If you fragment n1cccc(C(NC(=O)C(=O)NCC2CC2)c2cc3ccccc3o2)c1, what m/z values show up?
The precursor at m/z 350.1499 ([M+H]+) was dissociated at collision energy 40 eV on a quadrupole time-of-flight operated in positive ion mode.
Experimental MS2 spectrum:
moderate (5–30 %):
180.0812 [C13H10N+],223.0869 [C14H11N2O+]
intense (> 30 %):
208.0762 [C14H10NO+],251.0820 [C15H11N2O2+],209.0830 [C14H11NO+]
